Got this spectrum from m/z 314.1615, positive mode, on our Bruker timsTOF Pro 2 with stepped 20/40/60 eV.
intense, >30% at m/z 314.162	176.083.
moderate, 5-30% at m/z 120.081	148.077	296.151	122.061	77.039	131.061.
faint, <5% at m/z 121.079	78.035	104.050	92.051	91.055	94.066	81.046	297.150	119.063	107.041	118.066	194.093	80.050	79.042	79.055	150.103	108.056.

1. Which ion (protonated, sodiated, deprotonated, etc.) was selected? [M+H]+
2. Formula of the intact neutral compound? C16H19N5O2
3. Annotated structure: COc1cccc(CNC(=O)c2ccc(N3CCCC3)nn2)n1
